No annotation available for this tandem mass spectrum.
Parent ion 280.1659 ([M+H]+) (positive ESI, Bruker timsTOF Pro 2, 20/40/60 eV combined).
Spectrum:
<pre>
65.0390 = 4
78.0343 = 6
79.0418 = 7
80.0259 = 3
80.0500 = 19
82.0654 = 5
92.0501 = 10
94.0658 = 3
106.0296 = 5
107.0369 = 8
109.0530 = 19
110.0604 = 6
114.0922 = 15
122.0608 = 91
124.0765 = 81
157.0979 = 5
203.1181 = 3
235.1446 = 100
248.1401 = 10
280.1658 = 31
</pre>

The [M+H]+ assignment implies a neutral mass of 280.1659 - 1.0073 = 279.1586 Da.
The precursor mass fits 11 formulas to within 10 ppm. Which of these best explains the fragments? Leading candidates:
C14H21N3O3 +1.2 ppm, 100%
C11H22FN3O4 -2.9 ppm, 35%
C9H22ClN7O +4.3 ppm, 42%
C8H22N7O2P +4.9 ppm, 72%
C12H20F3N3O +9.9 ppm, 68%
On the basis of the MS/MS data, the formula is C14H21N3O3 (+1.2 ppm; 6 rings and double bonds).
Explained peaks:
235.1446 C13H19N2O2+, loss of formamide (or NH3 + CO) (CH3NO)
124.0765 C7H10NO+, loss of C7H12N2O2
122.0608 C7H8NO+, loss of C7H14N2O2
109.0530 C6H7NO+, loss of C8H15N2O2
80.0500 C5H6N+, loss of C9H16N2O3
The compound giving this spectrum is 2-(methoxymethyl)-1-[(5-methoxypyridin-3-yl)methyl]pyrrolidine-2-carboxamide, C14H21N3O3, SMILES COCC1(C(N)=O)CCCN1Cc1cncc(OC)c1.
